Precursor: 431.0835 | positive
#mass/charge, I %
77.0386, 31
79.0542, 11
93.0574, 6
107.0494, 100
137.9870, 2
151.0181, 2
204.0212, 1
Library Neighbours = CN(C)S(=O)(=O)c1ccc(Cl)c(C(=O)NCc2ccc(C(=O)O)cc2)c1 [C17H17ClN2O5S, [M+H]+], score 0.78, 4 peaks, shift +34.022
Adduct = [M+H]+
Formula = C21H19ClN2O4S
Diagnostic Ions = 77.0386 = phenyl
Smiles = CN(Cc1cccc(O)c1)C(=O)c1cc(S(=O)(=O)Nc2ccccc2)ccc1Cl
Instrument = Bruker timsTOF Pro 2
Collision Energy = 60 eV
Ccs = 195.3
